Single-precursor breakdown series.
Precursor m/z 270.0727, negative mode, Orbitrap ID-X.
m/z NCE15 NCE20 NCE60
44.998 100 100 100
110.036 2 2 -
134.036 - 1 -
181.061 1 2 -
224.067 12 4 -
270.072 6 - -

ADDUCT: [M+HCOO]-
FORMULA: C9H11N3O4
SMILES: N=c1ccn2c(n1)OC1C(O)C(CO)OC12
